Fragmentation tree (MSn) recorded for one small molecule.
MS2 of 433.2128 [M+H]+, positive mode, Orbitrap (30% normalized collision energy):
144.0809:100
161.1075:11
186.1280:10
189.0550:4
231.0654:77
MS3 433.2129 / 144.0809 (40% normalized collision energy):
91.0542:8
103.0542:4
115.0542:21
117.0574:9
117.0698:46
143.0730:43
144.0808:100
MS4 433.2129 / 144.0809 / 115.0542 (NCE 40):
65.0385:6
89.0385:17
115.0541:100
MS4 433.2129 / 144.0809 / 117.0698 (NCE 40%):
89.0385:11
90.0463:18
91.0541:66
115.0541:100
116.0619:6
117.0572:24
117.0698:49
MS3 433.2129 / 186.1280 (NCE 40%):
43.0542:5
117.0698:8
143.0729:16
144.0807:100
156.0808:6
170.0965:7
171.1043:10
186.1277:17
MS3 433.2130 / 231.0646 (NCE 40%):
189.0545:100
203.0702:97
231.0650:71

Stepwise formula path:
C26H29N2O4+, minus C16H19NO4 gives C10H10N+, minus CH3N gives C9H7+
C26H29N2O4+, minus C16H19NO4 gives C10H10N+, minus CHN gives C9H9+
C26H29N2O4+, minus C13H18N2 gives C13H11O4+
formula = C26H28N2O4
class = Phenylpropanoids and polyketides > Coumarins and derivatives
smiles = Cc1cc(=O)oc2cc(OC(C)C)c(CCC(=O)NCCc3c[nH]c4ccccc34)cc12
